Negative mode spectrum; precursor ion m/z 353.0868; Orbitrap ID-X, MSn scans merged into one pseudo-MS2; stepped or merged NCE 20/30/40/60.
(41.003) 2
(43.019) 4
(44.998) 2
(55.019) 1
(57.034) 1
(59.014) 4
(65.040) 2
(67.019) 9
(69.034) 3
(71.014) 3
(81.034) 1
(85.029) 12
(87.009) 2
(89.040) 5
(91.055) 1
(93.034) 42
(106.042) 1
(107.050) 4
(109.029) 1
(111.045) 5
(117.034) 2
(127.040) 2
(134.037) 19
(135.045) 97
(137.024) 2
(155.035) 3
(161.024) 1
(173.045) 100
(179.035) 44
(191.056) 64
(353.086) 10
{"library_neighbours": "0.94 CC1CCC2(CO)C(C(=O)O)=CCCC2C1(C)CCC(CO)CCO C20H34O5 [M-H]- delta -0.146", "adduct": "[M-H]-", "candidate_formulas": "C12H22F4O3S2 (-1.6 ppm), C13H18N6O2S2 (+2.3 ppm), C16H18O9 (-2.8 ppm), C9H14F3N8O2P (+3.2 ppm), C20H19ClN2S (-4.7 ppm); 59 CHNOPSFCl formulas within 5 ppm", "formula": "C16H18O9", "fragments": "191.056 C7H11O6-, 179.035 C9H7O4-, 173.045 C7H9O5-, 135.045 C8H7O2-, 93.034 C6H5O-", "neutral_losses": "C9H6O3 (a caffeoyl unit) to 191.056", "rdbe": "8", "np_class": "Shikimates and Phenylpropanoids; Phenylpropanoids (C6-C3)", "smiles": "O=C(C=Cc1ccc(O)c(O)c1)OC1C(O)CC(O)(C(=O)O)CC1O", "name": "Cryptochlorogenic acid"}
